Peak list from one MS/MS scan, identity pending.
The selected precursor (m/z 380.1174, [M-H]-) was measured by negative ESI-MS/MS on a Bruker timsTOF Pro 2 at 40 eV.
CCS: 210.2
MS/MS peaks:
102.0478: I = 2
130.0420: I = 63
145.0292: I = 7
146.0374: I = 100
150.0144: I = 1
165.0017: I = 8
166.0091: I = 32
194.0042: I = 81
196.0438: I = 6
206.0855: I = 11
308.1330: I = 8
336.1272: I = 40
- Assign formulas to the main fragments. 336.1272 C17H22NO4S-, 194.0042 C9H6O3S-, 166.0091 C8H6O2S-, 146.0374 C9H6O2-, 130.0420 C9H6O-
- Formula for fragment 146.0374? C9H6O2-
- Characteristic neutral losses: CO2 (carbon dioxide) to 336.1272
- Elemental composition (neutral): C18H23NO6S
- Ring/double-bond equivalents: 8
- Annotation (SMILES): COC1CCC(N(C)S(=O)(=O)c2ccc3oc(C(=O)O)c(C)c3c2)CC1
